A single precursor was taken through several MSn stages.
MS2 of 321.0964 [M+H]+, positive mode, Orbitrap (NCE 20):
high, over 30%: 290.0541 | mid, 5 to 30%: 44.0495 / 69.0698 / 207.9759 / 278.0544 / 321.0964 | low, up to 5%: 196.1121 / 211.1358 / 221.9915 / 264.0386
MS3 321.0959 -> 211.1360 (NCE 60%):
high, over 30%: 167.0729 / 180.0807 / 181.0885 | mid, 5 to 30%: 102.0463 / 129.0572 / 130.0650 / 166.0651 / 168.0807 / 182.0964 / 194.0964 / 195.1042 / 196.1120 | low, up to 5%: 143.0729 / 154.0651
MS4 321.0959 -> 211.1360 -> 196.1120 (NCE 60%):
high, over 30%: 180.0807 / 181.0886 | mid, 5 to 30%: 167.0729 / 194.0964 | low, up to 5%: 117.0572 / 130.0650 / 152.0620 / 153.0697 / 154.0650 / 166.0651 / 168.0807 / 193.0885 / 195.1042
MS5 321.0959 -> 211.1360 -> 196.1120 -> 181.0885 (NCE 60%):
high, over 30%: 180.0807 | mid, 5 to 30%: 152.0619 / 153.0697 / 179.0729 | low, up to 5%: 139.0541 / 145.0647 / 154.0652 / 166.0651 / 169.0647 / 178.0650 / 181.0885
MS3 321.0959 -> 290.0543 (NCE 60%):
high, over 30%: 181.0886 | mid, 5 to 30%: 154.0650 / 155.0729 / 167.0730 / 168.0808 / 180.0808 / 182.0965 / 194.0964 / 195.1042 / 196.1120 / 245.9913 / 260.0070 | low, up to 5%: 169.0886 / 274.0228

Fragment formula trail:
C16H22BrN2+ -(CH5BrN)-> C15H17N+ -(CH3)-> C14H14N+ -(CH3)-> C13H11N+
C16H22BrN2+ -(CH5N)-> C15H17BrN+
1. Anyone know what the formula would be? C16H21BrN2
2. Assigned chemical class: Indoles and derivatives / Tryptamines and derivatives
3. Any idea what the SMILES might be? C=CC(C)(C)c1[nH]c2cc(Br)ccc2c1CCNC
4. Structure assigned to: desformylflustrabromine
